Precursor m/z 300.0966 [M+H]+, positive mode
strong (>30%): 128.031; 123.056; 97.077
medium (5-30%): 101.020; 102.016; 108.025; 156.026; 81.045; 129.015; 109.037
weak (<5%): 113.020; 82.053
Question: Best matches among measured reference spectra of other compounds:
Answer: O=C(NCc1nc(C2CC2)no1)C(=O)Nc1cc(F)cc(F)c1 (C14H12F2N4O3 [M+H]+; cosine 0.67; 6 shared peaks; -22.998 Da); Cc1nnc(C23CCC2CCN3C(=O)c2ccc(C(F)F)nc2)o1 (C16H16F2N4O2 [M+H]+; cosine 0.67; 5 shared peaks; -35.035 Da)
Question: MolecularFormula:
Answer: C13H12F3N3O2
Question: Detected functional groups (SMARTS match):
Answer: amide, phenol, benzene ring, pyrazole, trifluoromethyl
Question: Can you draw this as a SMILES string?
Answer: Cc1cc(C(=O)Nc2ccc(O)c(C(F)(F)F)c2)n(C)n1
Question: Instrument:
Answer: Bruker timsTOF Pro 2
Question: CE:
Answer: 60 eV
Question: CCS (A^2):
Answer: 170.6
